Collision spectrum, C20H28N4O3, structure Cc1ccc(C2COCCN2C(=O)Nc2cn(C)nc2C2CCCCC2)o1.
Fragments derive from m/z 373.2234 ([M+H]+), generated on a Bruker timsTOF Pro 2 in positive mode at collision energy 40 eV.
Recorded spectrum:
+++ (>30%):
206.1294 [C11H16N3O+]
++ (5-30%):
124.0508 [C5H6N3O+]; 83.0861 [C6H11+]
Ion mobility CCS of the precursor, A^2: 194.1
